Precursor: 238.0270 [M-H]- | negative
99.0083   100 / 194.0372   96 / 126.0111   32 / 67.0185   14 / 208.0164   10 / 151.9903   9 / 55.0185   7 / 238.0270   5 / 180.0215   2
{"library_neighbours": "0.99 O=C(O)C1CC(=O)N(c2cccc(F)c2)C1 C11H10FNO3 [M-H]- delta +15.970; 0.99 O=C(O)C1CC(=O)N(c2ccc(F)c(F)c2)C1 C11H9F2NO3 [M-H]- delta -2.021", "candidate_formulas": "C10H10NO4P (-2.0 ppm), C11H10ClNO3 (-2.7 ppm), C5H10F4NO3P (+3.5 ppm), C6H7F2N3O5 (-4.6 ppm); 10 CHNOPSFCl formulas within 5 ppm", "formula": "C11H10ClNO3", "fragments": "194.0372 C10H9ClNO-, 126.0111 C6H5ClN-, 99.0083 C4H3O3-", "name": "1-(4-chlorophenyl)-5-oxopyrrolidine-3-carboxylic acid", "smiles": "Clc1ccc(N2CC(C(=O)O)CC2=O)cc1", "instrument": "Orbitrap ID-X", "collision_energy": "30% (normalized)"}
